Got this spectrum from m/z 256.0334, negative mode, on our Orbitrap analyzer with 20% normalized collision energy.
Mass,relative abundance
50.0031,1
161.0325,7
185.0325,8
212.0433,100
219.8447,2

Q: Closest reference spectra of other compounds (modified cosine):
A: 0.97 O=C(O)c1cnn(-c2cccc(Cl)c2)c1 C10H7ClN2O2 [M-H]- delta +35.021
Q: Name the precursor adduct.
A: [M-H]-
Q: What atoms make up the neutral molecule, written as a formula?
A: C10H6F3N3O2
Q: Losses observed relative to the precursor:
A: CO2 (carbon dioxide) to 212.0433
Q: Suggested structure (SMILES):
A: O=C(O)c1ccn(-c2ccc(C(F)(F)F)cn2)n1
